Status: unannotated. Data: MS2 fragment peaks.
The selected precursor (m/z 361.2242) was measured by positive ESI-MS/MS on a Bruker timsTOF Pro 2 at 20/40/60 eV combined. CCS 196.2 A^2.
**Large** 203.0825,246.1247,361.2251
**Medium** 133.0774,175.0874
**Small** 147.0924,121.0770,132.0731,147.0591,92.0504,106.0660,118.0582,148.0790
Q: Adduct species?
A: [M+H]+
Q: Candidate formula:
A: C19H28N4O3
Q: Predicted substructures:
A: amide; lactam; tertiary amine; aniline nitrogen; benzene ring; morpholine
Q: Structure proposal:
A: CN1CCC(=O)Nc2cc(C(=O)NCCN3CCOC(C)(C)C3)ccc21
Q: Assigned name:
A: N-[2-(2,2-dimethylmorpholin-4-yl)ethyl]-1-methyl-4-oxo-2,3,4,5-tetrahydro-1H-1,5-benzodiazepine-7-carboxamide
